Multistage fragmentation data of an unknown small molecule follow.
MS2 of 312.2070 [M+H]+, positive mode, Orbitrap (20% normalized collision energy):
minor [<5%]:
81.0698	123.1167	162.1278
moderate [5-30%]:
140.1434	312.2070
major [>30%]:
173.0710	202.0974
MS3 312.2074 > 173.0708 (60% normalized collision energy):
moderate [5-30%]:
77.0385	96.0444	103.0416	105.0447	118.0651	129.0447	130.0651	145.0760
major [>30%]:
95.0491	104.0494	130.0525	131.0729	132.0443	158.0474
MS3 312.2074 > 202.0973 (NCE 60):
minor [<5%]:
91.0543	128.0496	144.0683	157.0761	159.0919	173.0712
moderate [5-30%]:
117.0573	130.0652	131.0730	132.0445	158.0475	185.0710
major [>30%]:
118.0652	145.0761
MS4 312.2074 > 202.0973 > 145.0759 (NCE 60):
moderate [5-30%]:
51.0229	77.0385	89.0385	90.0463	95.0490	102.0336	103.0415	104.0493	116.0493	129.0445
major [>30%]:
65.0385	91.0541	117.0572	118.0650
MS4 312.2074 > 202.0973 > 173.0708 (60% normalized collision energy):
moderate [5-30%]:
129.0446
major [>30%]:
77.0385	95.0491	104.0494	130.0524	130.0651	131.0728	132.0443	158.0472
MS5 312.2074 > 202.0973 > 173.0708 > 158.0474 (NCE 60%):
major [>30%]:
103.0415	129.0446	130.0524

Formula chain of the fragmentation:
C19H26N3O+ -(C9H17N)-> C10H9N2O+
C19H26N3O+ -(C8H14)-> C11H12N3O+ -(C2H3NO)-> C9H9N2+
C19H26N3O+ -(C8H14)-> C11H12N3O+ -(CH3N)-> C10H9N2O+ -(CH3)-> C9H6N2O+
Formula	C19H25N3O
Smiles	Cn1ccc2ccc(NC(=O)N3CC4CCCCCCC43)cc21
